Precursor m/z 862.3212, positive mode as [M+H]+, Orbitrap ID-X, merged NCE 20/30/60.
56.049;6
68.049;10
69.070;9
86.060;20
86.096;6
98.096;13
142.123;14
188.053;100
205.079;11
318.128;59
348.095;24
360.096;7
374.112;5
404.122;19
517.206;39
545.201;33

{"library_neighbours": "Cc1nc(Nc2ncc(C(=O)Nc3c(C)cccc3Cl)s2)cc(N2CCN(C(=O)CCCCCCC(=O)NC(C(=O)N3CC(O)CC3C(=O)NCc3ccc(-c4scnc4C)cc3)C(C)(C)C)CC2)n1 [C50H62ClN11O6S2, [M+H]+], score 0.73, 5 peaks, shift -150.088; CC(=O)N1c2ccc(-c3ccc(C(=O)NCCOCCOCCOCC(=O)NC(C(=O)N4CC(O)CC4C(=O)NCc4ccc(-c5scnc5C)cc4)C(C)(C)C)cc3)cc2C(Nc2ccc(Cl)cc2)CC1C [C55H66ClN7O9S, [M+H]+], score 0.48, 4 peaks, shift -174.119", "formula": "C43H46F3N7O7S", "fragments": "517.206 C26H28F3N4O4+, 404.122 C20H17F3N3O3+, 360.096 C18H13F3N3O2+, 348.095 C17H13F3N3O2+", "groups": "amide, alcohol, aniline nitrogen, benzene ring, pyrrolidine, thiazole, pyrimidine", "smiles": "Cc1ncsc1-c1ccc(CNC(=O)C2CC(O)CN2C(=O)C(NC(=O)COCCOc2ccc(-c3cc(Nc4ccc(OC(F)(F)F)cc4)ncn3)cc2)C(C)(C)C)cc1"}
